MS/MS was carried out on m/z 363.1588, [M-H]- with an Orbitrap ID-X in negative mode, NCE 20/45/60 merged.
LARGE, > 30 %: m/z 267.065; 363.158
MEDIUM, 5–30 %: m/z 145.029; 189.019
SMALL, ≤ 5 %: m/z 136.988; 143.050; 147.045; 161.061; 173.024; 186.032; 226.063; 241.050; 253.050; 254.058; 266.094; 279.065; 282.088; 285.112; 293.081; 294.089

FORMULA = C23H24O4
FRAGMENTS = 294.089 C18H14O4-, 282.088 C17H14O4-, 267.065 C16H11O4-
CLASS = Benzophenones
NP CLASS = Polyketides; Phloroglucinols
GROUPS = ketone, phenol, benzene ring
SMILES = CC12CCC3C1C(c1c(cc(O)c(C(=O)c4ccccc4)c1O)O2)C3(C)C
NAME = Clusiacyclol A
